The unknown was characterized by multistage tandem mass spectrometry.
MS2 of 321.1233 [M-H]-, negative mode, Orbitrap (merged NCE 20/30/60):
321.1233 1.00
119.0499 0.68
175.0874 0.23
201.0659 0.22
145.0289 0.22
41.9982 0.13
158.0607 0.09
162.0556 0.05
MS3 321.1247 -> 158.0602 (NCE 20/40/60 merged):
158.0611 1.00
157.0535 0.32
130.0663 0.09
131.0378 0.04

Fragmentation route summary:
C19H17N2O3- -(C9H9NO2)-> C10H8NO-
Formula: C19H18N2O3
Class: Organoheterocyclic compounds / Indoles and derivatives
Smiles: O=C(C=Cc1ccc(O)cc1)NCCc1c[nH]c2ccc(O)cc12
Name: N-(p-Coumaroyl) Serotonin
Main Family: Asteraceae
